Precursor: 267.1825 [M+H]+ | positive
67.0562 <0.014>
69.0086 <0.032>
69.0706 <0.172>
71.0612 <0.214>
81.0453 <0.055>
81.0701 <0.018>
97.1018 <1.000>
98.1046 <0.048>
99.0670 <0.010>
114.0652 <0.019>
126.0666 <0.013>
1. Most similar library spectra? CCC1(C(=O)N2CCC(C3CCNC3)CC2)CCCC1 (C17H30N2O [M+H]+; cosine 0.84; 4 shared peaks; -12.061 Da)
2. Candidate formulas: C11H27N2O3P (-2.7 ppm), C13H22N4O2 (+3.6 ppm), C8H23ClN8 (+6.8 ppm), C10H26N4O2S (-9.1 ppm); 7 CHNOPSFCl formulas within 10 ppm
3. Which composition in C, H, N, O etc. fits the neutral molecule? C13H22N4O2
4. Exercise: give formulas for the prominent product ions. 97.1018 C7H13+, 69.0706 C5H9+, 69.0086 C2HN2O+
5. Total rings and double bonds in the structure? 5
6. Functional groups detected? amide
7. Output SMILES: CCC1(C(=O)NCc2nc(N(C)C)no2)CCCC1
8. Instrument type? Bruker timsTOF Pro 2
9. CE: 60 eV
10. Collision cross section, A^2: 164.1
